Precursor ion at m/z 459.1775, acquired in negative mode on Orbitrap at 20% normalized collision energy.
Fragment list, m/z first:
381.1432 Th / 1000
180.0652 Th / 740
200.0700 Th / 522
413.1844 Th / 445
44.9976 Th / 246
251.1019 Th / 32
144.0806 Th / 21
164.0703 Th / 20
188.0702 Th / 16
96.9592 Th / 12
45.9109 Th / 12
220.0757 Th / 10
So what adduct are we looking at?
[M+HCOO]-
Give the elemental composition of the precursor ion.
C23H27N2O8-
Note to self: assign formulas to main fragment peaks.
44.9976 CHO2-
Give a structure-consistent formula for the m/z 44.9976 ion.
CHO2-
Top-ranked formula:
C22H26N2O6
How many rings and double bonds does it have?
11
Candidate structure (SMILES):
COC(=O)C(Cc1ccccc1)NC(=O)CCNC(=O)c1ccc(OC)c(OC)c1
